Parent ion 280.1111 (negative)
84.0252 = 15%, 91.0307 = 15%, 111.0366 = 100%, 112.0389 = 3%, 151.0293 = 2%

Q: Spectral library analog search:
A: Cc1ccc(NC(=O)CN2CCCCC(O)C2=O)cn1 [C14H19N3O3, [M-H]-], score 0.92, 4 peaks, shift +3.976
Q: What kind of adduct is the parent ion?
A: [M-H]-
Q: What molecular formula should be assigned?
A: C13H16FN3O3
Q: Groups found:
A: amide; lactam; alcohol; pyridine; aryl fluoride
Q: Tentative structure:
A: O=C(CN1CCCCC(O)C1=O)Nc1ccc(F)cn1
Q: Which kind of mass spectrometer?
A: Bruker timsTOF Pro 2
Q: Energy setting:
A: 60 eV
Q: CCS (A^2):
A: 164.2
